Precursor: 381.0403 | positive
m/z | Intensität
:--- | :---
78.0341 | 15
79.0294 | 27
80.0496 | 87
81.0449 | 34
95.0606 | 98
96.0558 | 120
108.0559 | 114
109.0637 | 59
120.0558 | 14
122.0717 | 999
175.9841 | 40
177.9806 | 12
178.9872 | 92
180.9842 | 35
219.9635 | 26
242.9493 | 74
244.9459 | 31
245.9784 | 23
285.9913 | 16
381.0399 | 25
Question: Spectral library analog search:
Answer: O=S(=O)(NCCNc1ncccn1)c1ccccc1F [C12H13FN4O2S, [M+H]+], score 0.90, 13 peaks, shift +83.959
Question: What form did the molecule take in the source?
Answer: [M+H]+
Question: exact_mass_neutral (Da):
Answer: 380.0322
Question: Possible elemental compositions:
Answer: C8H9F5N6O4S (+1.1 ppm), C13H12ClF3N4O2S (+2.3 ppm), C11H21ClO8S2 (-9.5 ppm); 201 CHNOPSFCl formulas within 10 ppm
Question: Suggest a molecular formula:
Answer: C13H12ClF3N4O2S
Question: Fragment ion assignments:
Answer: 242.9493 C7H3ClF3O2S+, 178.9872 C7H3ClF3+, 122.0717 C6H8N3+, 108.0559 C5H6N3+, 96.0558 C4H6N3+
Question: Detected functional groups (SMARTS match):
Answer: sulfonamide; benzene ring; pyrimidine; trifluoromethyl; aryl chloride
Question: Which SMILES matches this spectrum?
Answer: O=S(=O)(NCCNc1ncccn1)c1ccc(Cl)cc1C(F)(F)F
Question: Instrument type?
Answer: Bruker timsTOF Pro 2
Question: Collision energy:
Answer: 40 eV
Question: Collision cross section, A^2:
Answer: 174.2
